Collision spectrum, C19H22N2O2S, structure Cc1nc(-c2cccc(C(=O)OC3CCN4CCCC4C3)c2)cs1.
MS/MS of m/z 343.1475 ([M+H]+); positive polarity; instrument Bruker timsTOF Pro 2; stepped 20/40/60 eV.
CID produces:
major [above 30% of base peak]: [124.113 [C8H14N+]	343.147 [C19H23N2O2S+]]
moderate [5-30%]: [96.081 [C6H10N+]	174.038 [C10H8NS+]	202.033 [C11H8NOS+]]
minor [below 5%]: [70.066 [C4H8N+]	89.039 [C7H5+]	133.012]
